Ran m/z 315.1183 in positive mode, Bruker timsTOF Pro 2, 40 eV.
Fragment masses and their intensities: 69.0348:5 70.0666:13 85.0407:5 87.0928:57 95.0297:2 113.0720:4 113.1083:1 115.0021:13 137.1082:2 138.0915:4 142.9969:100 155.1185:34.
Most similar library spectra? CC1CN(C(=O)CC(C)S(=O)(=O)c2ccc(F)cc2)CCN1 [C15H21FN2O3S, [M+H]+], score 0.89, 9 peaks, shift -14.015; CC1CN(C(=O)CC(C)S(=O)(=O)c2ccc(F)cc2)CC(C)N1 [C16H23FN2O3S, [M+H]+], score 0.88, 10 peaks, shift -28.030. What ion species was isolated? [M+H]+. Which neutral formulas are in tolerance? C14H19FN2O3S (+3.1 ppm), C13H21ClF2O4 (+4.4 ppm), C11H17F3N2O5 (+6.6 ppm); 53 CHNOPSFCl formulas within 10 ppm. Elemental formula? C14H19FN2O3S. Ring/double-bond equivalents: 6. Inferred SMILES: CC(CC(=O)N1CCC(N)C1)S(=O)(=O)c1ccc(F)cc1.
